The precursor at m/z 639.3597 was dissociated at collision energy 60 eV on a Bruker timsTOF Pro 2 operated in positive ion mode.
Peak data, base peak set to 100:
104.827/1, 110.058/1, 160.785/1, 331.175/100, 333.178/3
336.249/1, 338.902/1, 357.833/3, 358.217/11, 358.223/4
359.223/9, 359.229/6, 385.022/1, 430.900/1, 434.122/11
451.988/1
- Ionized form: [2M+Na]+
- Identify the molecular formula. C15H24N4O3
- Suggested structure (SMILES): c1(=O)[nH]ncn1C1CCN(C(=O)CCC2CCC(C)O2)CC1
